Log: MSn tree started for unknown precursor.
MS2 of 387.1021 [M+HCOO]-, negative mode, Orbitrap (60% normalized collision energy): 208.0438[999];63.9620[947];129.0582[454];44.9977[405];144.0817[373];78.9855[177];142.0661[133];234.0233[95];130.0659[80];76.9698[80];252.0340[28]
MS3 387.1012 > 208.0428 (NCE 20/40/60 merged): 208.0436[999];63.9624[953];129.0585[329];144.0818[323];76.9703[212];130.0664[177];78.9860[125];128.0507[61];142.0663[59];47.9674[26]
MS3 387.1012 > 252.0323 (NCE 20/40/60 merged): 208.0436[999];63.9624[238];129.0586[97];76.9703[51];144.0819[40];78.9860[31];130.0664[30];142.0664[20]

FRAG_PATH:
C19H19N2O5S- -(C9H9NO3)-> C10H10NO2S-
formula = C18H18N2O3S
smiles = Cc1ccc(NC(=O)CS(=O)(=O)c2cn(C)c3ccccc23)cc1
